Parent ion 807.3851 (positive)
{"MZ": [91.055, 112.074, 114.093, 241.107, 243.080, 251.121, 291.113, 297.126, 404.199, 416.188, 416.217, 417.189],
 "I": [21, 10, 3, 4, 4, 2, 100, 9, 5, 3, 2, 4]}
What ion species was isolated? [2M+H]+
Mass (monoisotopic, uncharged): 403.1896
So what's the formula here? C24H25N3O3
Precursor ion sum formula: C48H51N6O6+
Which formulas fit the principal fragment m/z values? 291.113 C18H15N2O2+, 112.074 C6H10NO+, 91.055 C7H7+
Telltale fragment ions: 91.055 = benzyl/tropylium
SMILES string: CN(CC1CC1)C(=O)C12CCC(=O)N1c1ccccc1C(=O)N2Cc1ccccc1
Instrument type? Bruker timsTOF Pro 2
Energy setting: 60 eV
Collision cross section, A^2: 278.1
